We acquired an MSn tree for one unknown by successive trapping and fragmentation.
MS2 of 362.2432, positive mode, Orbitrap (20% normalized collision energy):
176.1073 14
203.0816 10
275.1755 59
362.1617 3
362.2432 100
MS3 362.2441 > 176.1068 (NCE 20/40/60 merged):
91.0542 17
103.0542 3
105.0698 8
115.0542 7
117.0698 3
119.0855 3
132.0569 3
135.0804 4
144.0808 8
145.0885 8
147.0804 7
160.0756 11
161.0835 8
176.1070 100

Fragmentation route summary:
C20H32N3O3+ -(C9H18N2O2)-> C11H14NO+
Adduct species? [M+H]+. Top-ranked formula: C20H31N3O3. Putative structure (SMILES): COc1cccc2c1CCN(CC(=O)NCC(C)(C)N1CCOCC1)C2.
